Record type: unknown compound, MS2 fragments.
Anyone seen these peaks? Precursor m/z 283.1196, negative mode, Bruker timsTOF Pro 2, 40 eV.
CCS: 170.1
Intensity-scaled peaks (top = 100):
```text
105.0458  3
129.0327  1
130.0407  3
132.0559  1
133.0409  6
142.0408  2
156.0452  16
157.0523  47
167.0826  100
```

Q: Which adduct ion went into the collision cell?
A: [M-H]-
Q: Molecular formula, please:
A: C15H16N4O2
Q: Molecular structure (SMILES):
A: CC1(C)CCC(c2nc(-c3nccc4[nH]ccc34)no2)O1
